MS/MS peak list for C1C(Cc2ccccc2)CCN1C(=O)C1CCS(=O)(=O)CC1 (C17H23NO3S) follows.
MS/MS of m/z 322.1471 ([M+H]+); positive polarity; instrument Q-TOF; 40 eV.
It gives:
| m/z | rel. int. | ion |
|---|---|---|
| 67.0547 | 28 | C5H7+ |
| 69.0698 | 10 | C5H9+ |
| 91.0549 | 10 | C7H7+ |
| 117.0704 | 10 | C9H9+ |
| 133.0325 | 100 | C5H9O2S+ |
| 135.0285 | 4 |  |
| 145.1021 | 13 | C11H13+ |
| 161.0274 | 26 | C6H9O3S+ |
| 162.1282 | 96 | C11H16N+ |
Collision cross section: 174.6
